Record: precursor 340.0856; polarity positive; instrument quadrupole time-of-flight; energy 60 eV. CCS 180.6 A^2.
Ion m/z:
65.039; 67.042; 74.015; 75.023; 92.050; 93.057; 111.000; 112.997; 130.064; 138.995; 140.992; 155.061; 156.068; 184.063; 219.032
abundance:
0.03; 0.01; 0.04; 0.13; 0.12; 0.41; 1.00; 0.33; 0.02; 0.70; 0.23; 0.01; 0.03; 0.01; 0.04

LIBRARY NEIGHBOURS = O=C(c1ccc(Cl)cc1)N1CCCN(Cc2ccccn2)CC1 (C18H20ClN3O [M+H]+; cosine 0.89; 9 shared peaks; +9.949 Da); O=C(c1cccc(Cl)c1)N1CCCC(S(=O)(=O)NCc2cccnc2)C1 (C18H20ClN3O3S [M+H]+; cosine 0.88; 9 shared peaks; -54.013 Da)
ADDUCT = [M+H]+
CANDIDATE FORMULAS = C18H14ClN3O2 (+2.6 ppm), C10H15ClF5N3O2 (+3.0 ppm), C17H14N3O3P (+3.1 ppm), C11H8F3N9O (-6.1 ppm); 91 CHNOPSFCl formulas within 10 ppm
FORMULA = C18H14ClN3O2
FRAGMENTS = 138.995 C7H4ClO+; 111.000 C6H4Cl+; 93.057 C6H7N+; 92.050 C6H6N+; 75.023 C6H3+
SMILES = O=C(Nc1ncccc1OCc1ccncc1)c1ccc(Cl)cc1
